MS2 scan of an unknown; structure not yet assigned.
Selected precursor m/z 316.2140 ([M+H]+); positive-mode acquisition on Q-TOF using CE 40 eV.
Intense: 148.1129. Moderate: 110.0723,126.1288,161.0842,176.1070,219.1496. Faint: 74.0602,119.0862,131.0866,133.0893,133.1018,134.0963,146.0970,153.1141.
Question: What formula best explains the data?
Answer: C17H25N5O
Question: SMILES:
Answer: Cc1cc(C)c(NC(=O)CN(C)Cc2nnc(C)n2C)c(C)c1
